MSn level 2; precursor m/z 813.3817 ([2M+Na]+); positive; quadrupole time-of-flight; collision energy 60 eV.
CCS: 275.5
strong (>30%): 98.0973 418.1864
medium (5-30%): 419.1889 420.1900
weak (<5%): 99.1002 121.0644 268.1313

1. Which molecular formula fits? C21H25N5O3
2. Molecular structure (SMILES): COc1ccccc1CC(=O)N1CCCCCC1c1noc(-c2cnn(C)c2)n1
